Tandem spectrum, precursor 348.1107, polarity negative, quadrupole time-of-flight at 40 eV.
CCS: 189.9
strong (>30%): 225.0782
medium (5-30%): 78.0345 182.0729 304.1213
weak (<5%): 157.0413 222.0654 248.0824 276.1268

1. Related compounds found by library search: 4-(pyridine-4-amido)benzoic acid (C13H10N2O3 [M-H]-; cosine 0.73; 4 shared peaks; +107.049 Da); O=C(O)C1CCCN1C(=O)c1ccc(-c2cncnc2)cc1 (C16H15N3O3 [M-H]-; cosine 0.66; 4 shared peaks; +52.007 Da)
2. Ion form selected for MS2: [M-H]-
3. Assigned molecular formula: C18H15N5O3
4. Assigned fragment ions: 304.1213 C17H14N5O-; 225.0782 C12H9N4O-; 182.0729 C11H8N3-
5. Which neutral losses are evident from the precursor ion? CO2 (carbon dioxide) to 304.1213
6. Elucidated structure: O=C(Nc1cccc(-c2nc(C3CC3)n[nH]2)c1)c1ccnc(C(=O)O)c1
